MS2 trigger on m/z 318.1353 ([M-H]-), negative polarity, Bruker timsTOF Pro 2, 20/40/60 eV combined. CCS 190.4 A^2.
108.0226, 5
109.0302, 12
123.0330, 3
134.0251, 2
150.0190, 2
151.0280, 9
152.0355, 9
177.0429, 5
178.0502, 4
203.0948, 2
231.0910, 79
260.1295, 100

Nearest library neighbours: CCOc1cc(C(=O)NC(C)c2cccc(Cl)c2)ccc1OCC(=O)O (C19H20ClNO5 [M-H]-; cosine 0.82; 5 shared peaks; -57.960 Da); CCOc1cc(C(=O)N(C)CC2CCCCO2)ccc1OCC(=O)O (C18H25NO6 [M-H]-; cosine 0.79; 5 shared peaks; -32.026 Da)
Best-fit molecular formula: C17H21NO5
Fragment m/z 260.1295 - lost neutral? C2H2O2
Substructures: carboxylic acid, amide, benzene ring
Inferred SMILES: CCOc1cc(C(=O)NC2CC=CCC2)ccc1OCC(=O)O
